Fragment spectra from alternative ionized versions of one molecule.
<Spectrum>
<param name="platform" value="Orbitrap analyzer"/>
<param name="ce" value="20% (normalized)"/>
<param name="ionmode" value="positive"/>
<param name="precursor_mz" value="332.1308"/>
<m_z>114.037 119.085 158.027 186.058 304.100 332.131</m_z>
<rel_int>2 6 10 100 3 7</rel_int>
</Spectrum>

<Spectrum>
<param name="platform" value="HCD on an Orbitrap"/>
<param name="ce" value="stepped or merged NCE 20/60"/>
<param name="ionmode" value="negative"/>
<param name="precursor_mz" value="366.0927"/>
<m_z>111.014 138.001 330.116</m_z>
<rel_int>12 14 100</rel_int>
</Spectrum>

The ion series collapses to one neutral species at 331.1235 from 332.1308 as [M+H]+; 331.1233 from 366.0927 as [M+Cl]-.
{"formula": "C18H21NO3S", "fragments": "from the [M+Cl]- precursor, 330.116 C18H20NO3S-, 138.001 C6H4NOS-, 111.014 C5H5NS-", "smiles": "CCOC(=O)c1sc(NC(=O)Cc2ccc(C)c(C)c2)cc1C"}
